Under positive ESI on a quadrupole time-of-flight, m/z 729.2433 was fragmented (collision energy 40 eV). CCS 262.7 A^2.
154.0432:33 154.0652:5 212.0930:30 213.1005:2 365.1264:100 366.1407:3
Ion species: [2M+H]+
MONOISOTOPIC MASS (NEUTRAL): 364.1190
Best-fit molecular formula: C18H21ClN2O4
Key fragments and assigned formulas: 365.1264 C18H22ClN2O4+; 212.0930 C10H14NO4+; 154.0652 C11H8N+; 154.0432 C8H9ClN+
Tentative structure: CN1C(=O)CC(C(=O)N2CCCC(C(=O)O)C2)C1c1cccc(Cl)c1
